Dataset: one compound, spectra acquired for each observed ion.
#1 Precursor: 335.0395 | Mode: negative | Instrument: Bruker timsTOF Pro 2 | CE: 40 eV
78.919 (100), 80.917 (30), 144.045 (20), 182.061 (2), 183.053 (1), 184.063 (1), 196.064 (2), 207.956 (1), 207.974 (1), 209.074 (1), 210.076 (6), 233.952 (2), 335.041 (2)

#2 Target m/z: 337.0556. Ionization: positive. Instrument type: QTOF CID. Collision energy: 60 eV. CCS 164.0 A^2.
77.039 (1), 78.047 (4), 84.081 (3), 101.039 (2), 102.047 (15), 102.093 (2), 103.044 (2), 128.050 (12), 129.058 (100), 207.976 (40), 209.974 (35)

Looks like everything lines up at 336.0468 from 335.0395 as [M-H]-, 336.0483 from 337.0556 as [M+H]+ neutral.
- Composition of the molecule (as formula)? C15H17BrN2O2
- Write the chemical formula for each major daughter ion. from the [M-H]- precursor, 210.076 C13H10N2O-; 78.919 Br-
- What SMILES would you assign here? O=C(Cc1c[nH]c2cccc(Br)c12)N(CCO)C1CC1
- Which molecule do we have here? 2-(4-bromo-1H-indol-3-yl)-N-cyclopropyl-N-(2-hydroxyethyl)acetamide
